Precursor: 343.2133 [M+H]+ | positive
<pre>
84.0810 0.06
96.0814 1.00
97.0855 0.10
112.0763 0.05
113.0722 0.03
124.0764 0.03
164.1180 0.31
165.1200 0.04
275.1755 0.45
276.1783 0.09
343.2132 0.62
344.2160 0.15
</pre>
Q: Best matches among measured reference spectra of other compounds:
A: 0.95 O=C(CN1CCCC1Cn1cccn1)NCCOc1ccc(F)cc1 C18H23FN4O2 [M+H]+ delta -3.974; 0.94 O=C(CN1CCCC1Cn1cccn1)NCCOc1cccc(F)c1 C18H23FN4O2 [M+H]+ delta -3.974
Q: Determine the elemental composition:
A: C19H26N4O2
Q: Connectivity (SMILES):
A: Cc1cccc(OCCNC(=O)CN2CCCC2Cn2cccn2)c1
Q: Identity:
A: N-[2-(3-methylphenoxy)ethyl]-2-{2-[(1H-pyrazol-1-yl)methyl]pyrrolidin-1-yl}acetamide
Q: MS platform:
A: Bruker timsTOF Pro 2
Q: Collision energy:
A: 20/40/60 eV combined
Q: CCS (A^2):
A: 183.6
